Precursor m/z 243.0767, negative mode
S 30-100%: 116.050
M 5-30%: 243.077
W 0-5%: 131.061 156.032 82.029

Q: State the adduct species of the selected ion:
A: [M-H]-
Q: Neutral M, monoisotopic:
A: 244.0848
Q: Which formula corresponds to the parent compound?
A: C13H12N2O3
Q: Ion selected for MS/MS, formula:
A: C13H11N2O3-
Q: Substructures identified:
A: carboxylic acid, lactam, nitrile, benzene ring
Q: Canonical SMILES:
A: N#Cc1cccc(CN2C(=O)CCC2C(=O)O)c1
Q: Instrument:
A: Orbitrap ID-X
Q: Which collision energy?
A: NCE 30%
